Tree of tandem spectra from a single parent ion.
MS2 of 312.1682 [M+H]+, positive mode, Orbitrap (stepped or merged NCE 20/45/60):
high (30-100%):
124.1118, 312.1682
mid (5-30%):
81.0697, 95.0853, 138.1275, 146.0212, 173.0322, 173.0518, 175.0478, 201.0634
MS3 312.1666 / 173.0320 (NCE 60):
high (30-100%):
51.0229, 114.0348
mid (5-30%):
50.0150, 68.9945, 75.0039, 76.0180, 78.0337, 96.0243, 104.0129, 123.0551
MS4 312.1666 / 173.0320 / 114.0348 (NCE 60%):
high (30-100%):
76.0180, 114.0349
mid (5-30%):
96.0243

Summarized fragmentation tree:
C16H21F3N3+, minus C9H17N gives C7H4F3N2+
Question: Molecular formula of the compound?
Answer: C16H20F3N3
Question: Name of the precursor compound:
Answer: 4-(3-{octahydrocyclopenta[c]pyrrol-2-yl}azetidin-1-yl)-2-(trifluoromethyl)pyridine
Question: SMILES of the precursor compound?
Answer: FC(F)(F)c1cc(N2CC(N3CC4CCCC4C3)C2)ccn1
